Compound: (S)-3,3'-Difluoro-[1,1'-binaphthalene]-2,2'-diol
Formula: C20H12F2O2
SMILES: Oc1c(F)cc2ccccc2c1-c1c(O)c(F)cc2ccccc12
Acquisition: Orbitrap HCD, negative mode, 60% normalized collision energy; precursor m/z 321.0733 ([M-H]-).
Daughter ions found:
productMz <- c(225.070, 237.070, 243.080, 245.076, 253.065, 255.060, 271.075, 272.063, 273.071, 281.059, 283.055, 300.058, 301.066, 302.054, 303.061, 321.072)
i <- c(84, 34, 45, 108, 69, 130, 207, 240, 581, 34, 235, 539, 1000, 21, 815, 220)
assignment <- c(NA, "C19H9-", NA, NA, "C19H9O-", "C19H8F-", NA, NA, "C19H10FO-", "C20H9O2-", "C20H8FO-", NA, "C20H10FO2-", NA, "C20H9F2O-", "C20H11F2O2-")
